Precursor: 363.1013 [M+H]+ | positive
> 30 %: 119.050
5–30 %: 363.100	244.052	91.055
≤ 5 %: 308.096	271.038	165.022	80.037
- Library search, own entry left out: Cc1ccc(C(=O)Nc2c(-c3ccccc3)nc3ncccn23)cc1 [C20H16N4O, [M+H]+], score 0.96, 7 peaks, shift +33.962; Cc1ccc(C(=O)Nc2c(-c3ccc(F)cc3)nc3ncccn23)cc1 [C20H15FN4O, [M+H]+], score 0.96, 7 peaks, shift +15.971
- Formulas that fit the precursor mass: C20H15ClN4O (+1.6 ppm), C13H12ClFN10 (+5.9 ppm), C8H17F3N8OS2 (+5.9 ppm), C19H16F2O5 (-7.1 ppm); 124 CHNOPSFCl formulas within 10 ppm
- Top-ranked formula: C20H15ClN4O
- Label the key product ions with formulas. 119.050 C8H7O+, 91.055 C7H7+
- Structure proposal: Cc1ccc(C(=O)Nc2c(-c3ccc(Cl)cc3)nc3ncccn23)cc1
- Record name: N-[2-(4-chlorophenyl)imidazo[1,2-a]pyrimidin-3-yl]-4-methylbenzamide
- Instrument: Bruker timsTOF Pro 2
- Energy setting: 40 eV
- CCS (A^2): 189.4
